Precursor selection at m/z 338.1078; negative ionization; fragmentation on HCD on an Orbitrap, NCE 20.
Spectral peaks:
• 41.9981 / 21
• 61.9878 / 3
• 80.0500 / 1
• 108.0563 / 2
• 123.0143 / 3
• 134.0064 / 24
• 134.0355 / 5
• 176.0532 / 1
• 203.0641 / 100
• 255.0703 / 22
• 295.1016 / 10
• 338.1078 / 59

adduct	[M-H]-
formula	C17H17N5OS
smiles	Cc1ncc(NC(=O)N(Cc2nc3ccccc3s2)C2CC2)cn1
